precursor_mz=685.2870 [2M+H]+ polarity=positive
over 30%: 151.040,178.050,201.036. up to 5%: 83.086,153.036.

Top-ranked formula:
C16H20F2N2O4
Main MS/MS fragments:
201.036 C9H7F2O3+; 178.050 C9H8NO3+
In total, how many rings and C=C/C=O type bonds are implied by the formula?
7
Substructures:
urea, benzene ring
Propose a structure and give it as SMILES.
O=C(NCc1cc2c(cc1OC(F)F)OCO2)NC1CCCCC1
MS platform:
Bruker timsTOF Pro 2
Energy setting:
60 eV
CCS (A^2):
256.2
